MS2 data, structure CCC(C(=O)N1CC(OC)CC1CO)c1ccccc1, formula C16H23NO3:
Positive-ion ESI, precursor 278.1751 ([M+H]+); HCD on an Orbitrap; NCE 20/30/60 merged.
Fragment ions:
55.054 10
80.049 3
82.065 12
91.054 100
100.075 5
114.091 33
119.085 24
132.102 70
260.165 5
278.176 16
